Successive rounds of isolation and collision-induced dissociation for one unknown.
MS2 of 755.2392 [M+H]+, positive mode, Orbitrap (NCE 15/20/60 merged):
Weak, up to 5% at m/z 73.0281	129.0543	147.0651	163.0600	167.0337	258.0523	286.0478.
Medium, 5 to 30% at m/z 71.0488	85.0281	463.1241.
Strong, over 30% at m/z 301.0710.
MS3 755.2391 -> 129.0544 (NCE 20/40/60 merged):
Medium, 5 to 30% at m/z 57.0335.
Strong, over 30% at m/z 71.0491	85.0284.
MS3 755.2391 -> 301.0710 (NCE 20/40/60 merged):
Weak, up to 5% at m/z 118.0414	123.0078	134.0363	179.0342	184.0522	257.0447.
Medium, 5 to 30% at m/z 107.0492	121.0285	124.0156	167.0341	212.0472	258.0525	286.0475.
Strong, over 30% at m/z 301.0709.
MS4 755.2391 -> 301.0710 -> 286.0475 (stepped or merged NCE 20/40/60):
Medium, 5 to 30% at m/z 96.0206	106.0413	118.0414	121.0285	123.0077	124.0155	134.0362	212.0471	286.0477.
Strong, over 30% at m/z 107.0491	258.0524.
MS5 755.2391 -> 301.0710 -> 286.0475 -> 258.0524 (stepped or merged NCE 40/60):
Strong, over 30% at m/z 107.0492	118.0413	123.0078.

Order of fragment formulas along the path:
C34H43O19+ -(C28H34O16)-> C6H9O3+
C34H43O19+ -(C18H30O13)-> C16H13O6+ -(CH3)-> C15H10O6+ -(CO)-> C14H10O5+
What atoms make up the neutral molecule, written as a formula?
C34H42O19
Into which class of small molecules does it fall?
Flavonoids / Flavonoid glycosides
Which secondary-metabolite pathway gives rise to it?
Shikimates and Phenylpropanoids; Flavonoids
Chemical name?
Catharticin
Give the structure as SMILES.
OC1C(O)C(COC2OC(C)C(O)C(OC3OC(C)C(O)C(O)C3O)C2O)OC(Oc2c(-c3ccc(O)cc3)oc3cc(OC)cc(O)c3c2=O)C1O
Dominant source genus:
Rhamnus
